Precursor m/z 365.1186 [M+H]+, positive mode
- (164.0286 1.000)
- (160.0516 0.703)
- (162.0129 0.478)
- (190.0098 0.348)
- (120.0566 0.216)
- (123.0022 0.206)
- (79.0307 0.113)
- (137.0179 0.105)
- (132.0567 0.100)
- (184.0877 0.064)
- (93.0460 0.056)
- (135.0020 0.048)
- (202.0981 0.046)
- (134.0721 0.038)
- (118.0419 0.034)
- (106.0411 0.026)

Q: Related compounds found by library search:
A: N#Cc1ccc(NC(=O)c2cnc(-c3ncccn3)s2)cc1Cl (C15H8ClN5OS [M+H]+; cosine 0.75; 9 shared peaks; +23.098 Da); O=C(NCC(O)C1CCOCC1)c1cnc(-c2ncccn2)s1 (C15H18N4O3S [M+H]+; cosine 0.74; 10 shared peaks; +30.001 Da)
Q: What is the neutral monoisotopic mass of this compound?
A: 364.1106
Q: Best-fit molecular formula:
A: C18H16N6OS
Q: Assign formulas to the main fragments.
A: 190.0098 C8H4N3OS+; 164.0286 C7H6N3S+; 162.0129 C7H4N3S+; 160.0516 C8H6N3O+; 79.0307 C4H3N2+
Q: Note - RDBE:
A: 14
Q: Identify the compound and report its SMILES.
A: CCCn1c(NC(=O)c2csc(-c3ncccn3)n2)nc2ccccc21
Q: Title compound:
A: N-(1-propyl-1H-1,3-benzodiazol-2-yl)-2-(pyrimidin-2-yl)-1,3-thiazole-4-carboxamide
Q: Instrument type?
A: Bruker timsTOF Pro 2
Q: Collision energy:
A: 60 eV
Q: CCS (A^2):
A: 183.6
